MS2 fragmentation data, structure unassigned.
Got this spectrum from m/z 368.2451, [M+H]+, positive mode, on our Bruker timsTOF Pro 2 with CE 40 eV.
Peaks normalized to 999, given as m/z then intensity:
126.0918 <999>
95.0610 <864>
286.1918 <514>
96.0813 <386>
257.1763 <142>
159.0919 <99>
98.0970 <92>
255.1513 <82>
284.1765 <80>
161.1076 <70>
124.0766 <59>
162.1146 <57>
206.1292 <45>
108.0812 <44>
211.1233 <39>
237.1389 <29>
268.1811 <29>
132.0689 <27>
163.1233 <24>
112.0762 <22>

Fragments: 286.1918 C17H24N3O+, 126.0918 C7H12NO+, 95.0610 C5H7N2+
Formula: C21H29N5O
Rdbe: 10
Groups: amide; tertiary amine; aniline nitrogen; benzene ring; piperidine; pyrrolidine; imidazole
Smiles: Cn1ccnc1CN1CCC(C(=O)Nc2ccccc2N2CCCC2)CC1
